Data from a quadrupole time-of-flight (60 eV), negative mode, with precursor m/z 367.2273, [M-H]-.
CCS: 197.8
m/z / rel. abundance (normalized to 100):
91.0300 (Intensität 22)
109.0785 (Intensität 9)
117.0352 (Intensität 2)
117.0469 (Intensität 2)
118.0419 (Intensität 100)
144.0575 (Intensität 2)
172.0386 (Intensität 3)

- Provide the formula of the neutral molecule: C20H28N6O
- Inferred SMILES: CC(C)CCn1ncc(C(=O)NC(C)c2nnc3ccccn23)c1C(C)C
